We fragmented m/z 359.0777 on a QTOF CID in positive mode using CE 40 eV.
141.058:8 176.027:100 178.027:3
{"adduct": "[M+H]+", "neutral_mass": "358.0696", "formula": "C16H14ClF3N2O2", "precursor_ion": "C16H15ClF3N2O2+", "name": "(3S,4S)-1-[(6-chloroquinolin-8-yl)methyl]-4-(trifluoromethyl)pyrrolidine-3-carboxylic acid", "smiles": "O=C(O)C1CN(Cc2cc(Cl)cc3cccnc23)CC1C(F)(F)F"}
